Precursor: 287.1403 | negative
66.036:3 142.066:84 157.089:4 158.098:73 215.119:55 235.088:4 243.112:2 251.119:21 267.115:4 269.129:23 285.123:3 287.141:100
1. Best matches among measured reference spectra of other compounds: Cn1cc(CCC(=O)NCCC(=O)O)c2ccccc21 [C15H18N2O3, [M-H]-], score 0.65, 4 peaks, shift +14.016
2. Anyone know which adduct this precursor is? [M-H]-
3. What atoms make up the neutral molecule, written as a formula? C16H20N2O3
4. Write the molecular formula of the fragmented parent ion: C16H19N2O3-
5. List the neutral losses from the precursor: H2O (water) to 269.129, H4O2 (two waters) to 251.119
6. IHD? 8
7. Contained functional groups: amide, alcohol, benzene ring, indole, pyrrolidine
8. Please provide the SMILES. CC(C)c1ccc2cc(C(=O)N3CC(O)C(O)C3)[nH]c2c1
9. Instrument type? Bruker timsTOF Pro 2
10. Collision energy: 20/40/60 eV combined
11. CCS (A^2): 173.4
